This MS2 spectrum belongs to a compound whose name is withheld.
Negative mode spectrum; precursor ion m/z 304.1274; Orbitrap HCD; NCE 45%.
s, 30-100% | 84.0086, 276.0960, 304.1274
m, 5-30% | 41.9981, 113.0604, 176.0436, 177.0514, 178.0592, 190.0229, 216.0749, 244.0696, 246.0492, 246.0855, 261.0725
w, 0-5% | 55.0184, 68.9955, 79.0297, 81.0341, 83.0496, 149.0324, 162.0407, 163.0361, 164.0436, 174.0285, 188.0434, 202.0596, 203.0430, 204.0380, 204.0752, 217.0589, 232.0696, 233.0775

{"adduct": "[M-H]-", "formula": "C13H18F3N3O2", "smiles": "FC(F)(F)c1nn(C)c(NC(=O)C2(COC)CCC2)c1C"}
